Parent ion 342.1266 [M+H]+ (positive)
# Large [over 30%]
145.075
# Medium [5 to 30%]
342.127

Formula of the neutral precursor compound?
C18H19N3O2S
Q: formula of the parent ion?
C18H20N3O2S+
Note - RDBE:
11
Tentative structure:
Cc1ccc(C)c(S(=O)(=O)N2CC(c3nc4ccccc4[nH]3)C2)c1
MS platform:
Orbitrap ID-X
Which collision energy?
NCE 30%
